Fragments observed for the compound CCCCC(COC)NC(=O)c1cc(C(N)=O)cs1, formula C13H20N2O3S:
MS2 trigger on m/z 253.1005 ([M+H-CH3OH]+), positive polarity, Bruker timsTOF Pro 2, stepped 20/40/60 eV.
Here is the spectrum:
strong (>30%): 153.996 253.101
medium (5-30%): 82.995 110.990 135.986 155.991
weak (<5%): 68.979 70.028 86.990 95.012 98.006 107.991 109.040 120.008 126.001 171.024
Collision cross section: 161.6
